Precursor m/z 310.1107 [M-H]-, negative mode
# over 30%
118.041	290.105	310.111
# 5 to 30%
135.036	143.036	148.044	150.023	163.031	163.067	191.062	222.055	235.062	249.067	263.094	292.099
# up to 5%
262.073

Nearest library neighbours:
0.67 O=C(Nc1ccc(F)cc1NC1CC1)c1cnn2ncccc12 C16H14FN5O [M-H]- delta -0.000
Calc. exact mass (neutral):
311.1182
Possible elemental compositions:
C16H14FN5O (-0.8 ppm), C16H17N5S (-8.0 ppm), C13H18ClN5O2 (+9.9 ppm); 37 CHNOPSFCl formulas within 10 ppm
Deduce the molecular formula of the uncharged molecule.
C16H14FN5O
Note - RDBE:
12
SMILES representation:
O=C(Nc1c(F)cccc1NC1CC1)c1cnn2ncccc12
Instrument:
Bruker timsTOF Pro 2
Collision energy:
20/40/60 eV combined
CCS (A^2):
183.6
